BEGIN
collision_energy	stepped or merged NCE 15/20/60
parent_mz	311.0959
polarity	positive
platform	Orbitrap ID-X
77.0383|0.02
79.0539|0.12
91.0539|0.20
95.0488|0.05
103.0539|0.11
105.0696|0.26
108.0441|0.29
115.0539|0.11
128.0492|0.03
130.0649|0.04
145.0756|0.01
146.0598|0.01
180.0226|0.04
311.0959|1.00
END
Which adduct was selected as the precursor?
[M+H]+
Ion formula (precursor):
C16H15N4OS+
Annotated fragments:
105.0696 C8H9+, 103.0539 C8H7+, 91.0539 C7H7+, 79.0539 C6H7+
Are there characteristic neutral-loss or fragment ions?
91.0539 = benzyl/tropylium
Formula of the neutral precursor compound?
C16H14N4OS
Present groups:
benzene ring, furan
Structural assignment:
c1(-c2ccoc2C)nnc2sc(CCc3ccccc3)nn12
